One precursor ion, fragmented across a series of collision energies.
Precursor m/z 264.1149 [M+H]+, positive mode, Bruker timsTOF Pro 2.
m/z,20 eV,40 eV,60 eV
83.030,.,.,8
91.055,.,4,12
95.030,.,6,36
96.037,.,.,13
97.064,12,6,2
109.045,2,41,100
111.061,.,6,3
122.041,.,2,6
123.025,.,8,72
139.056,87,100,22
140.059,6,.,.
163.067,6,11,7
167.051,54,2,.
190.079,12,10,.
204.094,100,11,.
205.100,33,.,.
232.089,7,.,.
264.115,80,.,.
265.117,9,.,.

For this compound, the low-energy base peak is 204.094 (C11H11FN3+) and the high-energy base peak is 109.045 (C7H6F+).
1. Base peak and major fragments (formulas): 204.094 C11H11FN3+, 190.079 C10H9FN3+, 167.051 C9H8FO2+, 139.056 C8H8FO+, 123.025 C7H4FO+, 109.045 C7H6F+, 96.037 C6H5F+, 95.030 C6H4F+
2. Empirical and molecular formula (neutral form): C13H14FN3O2
3. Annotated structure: COC(=O)C(Nc1cnn(C)c1)c1ccc(F)cc1
